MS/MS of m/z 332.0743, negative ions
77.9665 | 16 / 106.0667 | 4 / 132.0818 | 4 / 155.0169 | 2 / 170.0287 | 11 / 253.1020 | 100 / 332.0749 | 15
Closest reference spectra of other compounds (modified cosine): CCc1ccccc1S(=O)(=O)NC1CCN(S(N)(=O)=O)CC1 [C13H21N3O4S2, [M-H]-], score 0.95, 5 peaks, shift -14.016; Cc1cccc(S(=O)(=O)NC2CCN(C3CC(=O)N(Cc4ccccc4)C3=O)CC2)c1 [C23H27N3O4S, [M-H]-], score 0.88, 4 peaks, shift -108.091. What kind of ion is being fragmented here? [M-H]-. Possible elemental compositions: C12H19N3O4S2 (-0.4 ppm), C9H21Cl2N5O2S (+6.8 ppm), C17H14ClF2N3 (-8.6 ppm); 77 CHNOPSFCl formulas within 10 ppm. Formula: C12H19N3O4S2. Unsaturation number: 5. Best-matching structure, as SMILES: Cc1ccc(S(=O)(=O)NC2CCN(S(N)(=O)=O)CC2)cc1. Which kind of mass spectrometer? Bruker timsTOF Pro 2. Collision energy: 20/40/60 eV combined. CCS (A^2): 173.8.
